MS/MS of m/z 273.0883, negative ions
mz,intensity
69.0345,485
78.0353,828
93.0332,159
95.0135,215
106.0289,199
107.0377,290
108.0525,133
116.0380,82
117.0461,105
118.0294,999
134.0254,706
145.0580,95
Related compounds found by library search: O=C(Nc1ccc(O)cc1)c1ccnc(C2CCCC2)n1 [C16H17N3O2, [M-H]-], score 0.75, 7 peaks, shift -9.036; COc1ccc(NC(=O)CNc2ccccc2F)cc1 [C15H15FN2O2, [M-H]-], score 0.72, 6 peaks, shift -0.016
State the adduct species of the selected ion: [M-H]-
Possible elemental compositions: C14H14N2O4 (+0.8 ppm), C11H15FN2O5 (-3.4 ppm), C10H21F2O2PS (-4.4 ppm), C15H15FN2S (+5.8 ppm), C12H11FN6O (-8.2 ppm); 33 CHNOPSFCl formulas within 10 ppm
Molecular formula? C14H14N2O4
Fragment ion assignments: 134.0254 C7H4NO2-; 118.0294 C7H4NO-; 107.0377 C6H5NO-; 106.0289 C6H4NO-; 78.0353 C5H4N-
Molecular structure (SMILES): Cc1noc(C)c1CC(=O)Nc1ccc2c(c1)OCO2
Name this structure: N-(1,3-dioxaindan-5-yl)-2-(3,5-dimethyl-1,2-oxazol-4-yl)acetamide
Which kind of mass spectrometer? Bruker timsTOF Pro 2
Energy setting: 60 eV
CCS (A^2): 165.7
